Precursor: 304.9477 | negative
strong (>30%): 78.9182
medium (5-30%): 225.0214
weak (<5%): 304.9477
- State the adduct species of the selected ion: [M-H]-
- Formula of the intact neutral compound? C13H8BrClN2
- Which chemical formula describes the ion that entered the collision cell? C13H7BrClN2-
- Annotate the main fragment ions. 225.0214 C13H6ClN2-
- Enter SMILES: n1c(-c2cccc(Br)c2)[nH]c2cc(Cl)ccc12
- Instrument: Orbitrap ID-X
- Which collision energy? NCE 60
